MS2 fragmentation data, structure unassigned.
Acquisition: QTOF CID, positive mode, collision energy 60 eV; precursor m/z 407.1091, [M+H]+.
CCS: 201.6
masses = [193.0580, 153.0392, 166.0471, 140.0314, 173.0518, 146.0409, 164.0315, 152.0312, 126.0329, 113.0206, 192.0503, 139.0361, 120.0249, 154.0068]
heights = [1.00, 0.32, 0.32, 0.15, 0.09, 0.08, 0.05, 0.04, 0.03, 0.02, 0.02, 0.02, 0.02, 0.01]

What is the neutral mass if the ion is [M+H]+? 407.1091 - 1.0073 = 406.1018 Da.
Mass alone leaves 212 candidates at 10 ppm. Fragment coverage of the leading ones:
C19H22N2O4S2 -0.7 ppm, 100%
C14H14F4N6O4 +1.4 ppm, 100%
C15H10F4N10 -1.9 ppm, 100%
C19H17ClF2N4O2 +2.5 ppm, 100%
Equally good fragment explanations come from C19H17ClF2N4O2 and C15H10F4N10. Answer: C19H17ClF2N4O2, with +2.5 ppm error and RDBE 12.
Subformula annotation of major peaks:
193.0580 C10H7F2N2+, loss of C9H11ClN2O2
164.0315 C9H4F2N+, loss of C10H14ClN3O2
Possible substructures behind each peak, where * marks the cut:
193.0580 *Cc1ccn(-c2ccc(F)cc2F)n1
It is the C19H17ClF2N4O2 compound drawn as O=C(NCCO)c1ccc(NCc2ccn(-c3ccc(F)cc3F)n2)cc1Cl.
